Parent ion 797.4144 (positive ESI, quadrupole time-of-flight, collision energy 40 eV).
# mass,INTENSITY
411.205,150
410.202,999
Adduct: [2M+Na]+
Neutral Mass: 387.2122
Formula: C22H27F2N3O
